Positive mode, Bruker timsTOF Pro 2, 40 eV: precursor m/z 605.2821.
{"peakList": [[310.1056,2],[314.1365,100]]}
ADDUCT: [2M+Na]+
FORMULA: C16H21NO4
FRAGMENTS: 314.1365 C16H21NNaO4+
